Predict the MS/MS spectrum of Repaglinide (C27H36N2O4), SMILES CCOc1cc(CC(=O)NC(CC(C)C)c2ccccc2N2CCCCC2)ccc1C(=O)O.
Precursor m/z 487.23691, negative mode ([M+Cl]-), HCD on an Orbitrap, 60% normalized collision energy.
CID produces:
|mz|Intensity|label|
|:-:|:-:|:-:|
|106.04188|28||
|107.04966|100|C7H7O-|
|135.08109|39|C9H11O-|
